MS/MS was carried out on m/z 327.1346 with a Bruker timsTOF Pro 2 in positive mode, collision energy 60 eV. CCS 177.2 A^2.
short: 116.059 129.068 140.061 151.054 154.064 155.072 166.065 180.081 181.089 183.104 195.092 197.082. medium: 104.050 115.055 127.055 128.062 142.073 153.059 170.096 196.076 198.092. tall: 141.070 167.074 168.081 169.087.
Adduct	[M+H]+
Neutral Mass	326.1267
Fragments	196.076 C13H10NO+; 168.081 C12H10N+; 167.074 C12H9N+
Formula	C18H18N2O4
Groups	carboxylic acid, amide, benzene ring, pyridine, morpholine
Name	4-(2-methyl-6-phenylpyridine-3-carbonyl)morpholine-2-carboxylic acid
Smiles	Cc1nc(-c2ccccc2)ccc1C(=O)N1CCOC(C(=O)O)C1
